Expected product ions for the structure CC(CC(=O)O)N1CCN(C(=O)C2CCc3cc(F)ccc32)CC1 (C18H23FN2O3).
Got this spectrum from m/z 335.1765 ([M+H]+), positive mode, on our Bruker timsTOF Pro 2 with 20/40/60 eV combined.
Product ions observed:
over 30%: [335.177 / 135.061 / 275.156]
5 to 30%: [113.108 / 173.129 / 115.055 / 133.046 / 109.045]
